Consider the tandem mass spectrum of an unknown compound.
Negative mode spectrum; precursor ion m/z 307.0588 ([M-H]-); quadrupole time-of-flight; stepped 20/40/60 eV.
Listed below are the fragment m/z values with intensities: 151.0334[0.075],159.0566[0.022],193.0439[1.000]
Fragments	193.0439 C9H9N2OS-; 151.0334 C7H7N2S-
Formula	C14H16N2O2S2
Groups	amide, thioether, furan, thiazole
Name	N-[4-(2,5-dimethylfuran-3-yl)-1,3-thiazol-2-yl]-2-(prop-2-en-1-ylsulfanyl)acetamide
Smiles	C=CCSCC(=O)Nc1nc(-c2cc(C)oc2C)cs1
